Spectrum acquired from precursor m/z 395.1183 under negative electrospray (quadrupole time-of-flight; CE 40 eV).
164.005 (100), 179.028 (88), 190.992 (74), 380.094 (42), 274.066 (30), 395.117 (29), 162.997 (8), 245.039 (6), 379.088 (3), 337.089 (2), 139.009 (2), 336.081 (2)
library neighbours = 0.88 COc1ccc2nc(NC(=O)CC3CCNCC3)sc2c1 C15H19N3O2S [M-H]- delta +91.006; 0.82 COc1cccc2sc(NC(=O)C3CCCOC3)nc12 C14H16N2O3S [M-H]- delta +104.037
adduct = [M-H]-
neutral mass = 396.1256
formula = C20H20N4O3S
fragments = 380.094 C19H16N4O3S-; 379.088 C19H15N4O3S-; 274.066 C13H12N3O2S-; 245.039 C12H9N2O2S-; 190.992 C8H3N2O2S-; 179.028 C8H7N2OS-; 164.005 C7H4N2OS-; 162.997 C7H3N2OS-
groups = amide, methoxy, benzene ring, pyridine, piperidine, thiazole
smiles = COc1cccc2sc(NC(=O)C3CCN(C(=O)c4ccccn4)CC3)nc12
